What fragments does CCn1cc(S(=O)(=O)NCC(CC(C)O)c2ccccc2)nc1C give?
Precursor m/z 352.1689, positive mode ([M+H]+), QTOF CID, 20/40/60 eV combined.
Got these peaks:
91.055 / 39%
105.070 / 13%
109.076 / 13%
115.055 / 12%
117.070 / 31%
118.069 / 7%
129.070 / 7%
130.078 / 14%
132.081 / 11%
145.101 / 34%
173.038 / 66%
190.065 / 32%
202.065 / 22%
334.159 / 100%
352.170 / 47%
Ion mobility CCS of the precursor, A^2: 183.9
